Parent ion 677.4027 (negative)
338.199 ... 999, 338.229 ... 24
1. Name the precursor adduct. [2M-H]-
2. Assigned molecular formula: C19H25N5O
3. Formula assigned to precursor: C38H49N10O2-
4. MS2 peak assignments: 338.199 C19H24N5O-
5. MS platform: Bruker timsTOF Pro 2
6. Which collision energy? 20/40/60 eV combined
7. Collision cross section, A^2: 259.1
